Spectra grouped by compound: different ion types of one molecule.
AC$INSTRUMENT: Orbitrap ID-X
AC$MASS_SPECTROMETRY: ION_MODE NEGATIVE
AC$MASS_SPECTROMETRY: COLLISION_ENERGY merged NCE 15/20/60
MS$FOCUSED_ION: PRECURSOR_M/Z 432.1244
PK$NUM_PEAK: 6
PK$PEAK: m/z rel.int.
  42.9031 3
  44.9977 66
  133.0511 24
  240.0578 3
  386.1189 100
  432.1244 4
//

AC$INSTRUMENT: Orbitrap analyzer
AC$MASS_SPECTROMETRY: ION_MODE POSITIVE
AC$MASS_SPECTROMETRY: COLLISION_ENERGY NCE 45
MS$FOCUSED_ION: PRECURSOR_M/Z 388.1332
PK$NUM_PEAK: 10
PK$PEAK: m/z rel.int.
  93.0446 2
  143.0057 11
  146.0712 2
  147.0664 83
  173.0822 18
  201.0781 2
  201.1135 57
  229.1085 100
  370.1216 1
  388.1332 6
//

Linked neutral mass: 387.1262 from 432.1244 as [M+HCOO]-; 387.1259 from 388.1332 as [M+H]+
Top-ranked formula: C19H19ClFN5O
Identify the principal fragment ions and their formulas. from the [M+H]+ precursor, 229.1085 C12H13N4O+, 201.1135 C11H13N4+, 173.0822 C9H9N4+, 147.0664 C7H7N4+, 143.0057 C7H5ClF+
Top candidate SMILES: O=C(NCc1ccc(F)c(Cl)c1)C1CCN(c2nnc3ccccn23)CC1
What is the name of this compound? N-[(3-CHLORO-4-FLUOROPHENYL)METHYL]-1-{[1,2,4]TRIAZOLO[4,3-A]PYRIDIN-3-YL}PIPERIDINE-4-CARBOXAMIDE
